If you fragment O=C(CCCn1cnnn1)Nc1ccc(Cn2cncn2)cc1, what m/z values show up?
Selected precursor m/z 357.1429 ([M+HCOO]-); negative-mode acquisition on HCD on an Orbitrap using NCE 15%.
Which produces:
strong (> 30 %): m/z 311.1364 [C14H15N8O-] 69.0200 [CHN4-]
medium (5–30 %): m/z 68.0248 [C2H2N3-] 283.1302 109.0401
